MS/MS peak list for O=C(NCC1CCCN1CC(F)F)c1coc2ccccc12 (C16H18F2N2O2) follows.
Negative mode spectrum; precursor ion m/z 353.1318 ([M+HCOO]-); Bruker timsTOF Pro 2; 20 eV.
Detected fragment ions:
strong (>30%): 287.1204 [C16H16FN2O2-] 307.1263 [C16H17F2N2O2-]
weak (<5%): 117.0353 267.1127 [C16H15N2O2-]
Collision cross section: 181.2
